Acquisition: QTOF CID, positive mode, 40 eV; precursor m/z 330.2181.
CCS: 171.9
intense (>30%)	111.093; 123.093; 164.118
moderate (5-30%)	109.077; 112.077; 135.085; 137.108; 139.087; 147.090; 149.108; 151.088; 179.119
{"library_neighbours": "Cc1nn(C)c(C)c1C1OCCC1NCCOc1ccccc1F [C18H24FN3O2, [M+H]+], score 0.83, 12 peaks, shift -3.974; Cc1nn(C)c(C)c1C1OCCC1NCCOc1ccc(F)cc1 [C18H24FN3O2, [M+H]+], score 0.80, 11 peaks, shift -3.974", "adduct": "[M+H]+", "candidate_formulas": "C19H27N3O2 (+1.5 ppm), C16H28FN3O3 (-2.0 ppm), C12H24FN9O (+6.2 ppm); 19 CHNOPSFCl formulas within 10 ppm", "formula": "C19H27N3O2", "fragments": "179.119 C10H15N2O+; 164.118 C9H14N3+; 151.088 C8H11N2O+; 139.087 C7H11N2O+; 137.108 C8H13N2+; 123.093 C7H11N2+; 111.093 C6H11N2+; 109.077 C6H9N2+", "smiles": "Cc1cccc(OCCNC2CCOC2c2c(C)nn(C)c2C)c1"}
